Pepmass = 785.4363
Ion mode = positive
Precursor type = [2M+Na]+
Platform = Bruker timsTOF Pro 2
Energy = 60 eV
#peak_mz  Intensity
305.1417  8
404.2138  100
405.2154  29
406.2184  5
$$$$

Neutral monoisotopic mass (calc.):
381.2228
Neutral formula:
C20H29F2N3O2
